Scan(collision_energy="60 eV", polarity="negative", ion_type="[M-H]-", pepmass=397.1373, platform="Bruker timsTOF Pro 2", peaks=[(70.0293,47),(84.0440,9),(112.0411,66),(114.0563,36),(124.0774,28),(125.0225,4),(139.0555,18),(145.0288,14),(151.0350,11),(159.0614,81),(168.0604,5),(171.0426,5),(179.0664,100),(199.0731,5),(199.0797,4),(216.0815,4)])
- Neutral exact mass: 398.1453
- What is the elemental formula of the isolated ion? C19H20F3N2O4-
- Assign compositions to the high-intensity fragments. 179.0664 C11H9F2-, 171.0426 C9H6F3-, 151.0350 C9H5F2-, 114.0563 C5H8NO2-, 84.0440 C4H6NO-, 70.0293 C3H4NO-
- Give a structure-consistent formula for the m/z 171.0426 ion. C9H6F3-
- Identify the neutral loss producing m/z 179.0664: C8H11FN2O4
- Which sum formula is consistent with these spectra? C19H21F3N2O4
- What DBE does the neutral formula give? 9
- Functional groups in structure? carboxylic acid; amide; lactam; benzene ring; pyrrolidine; trifluoromethyl
- Putative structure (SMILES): c1(C2C(C(=O)N3CCC(C(=O)O)C3)CCC(=O)N2C)ccc(C(F)(F)F)cc1
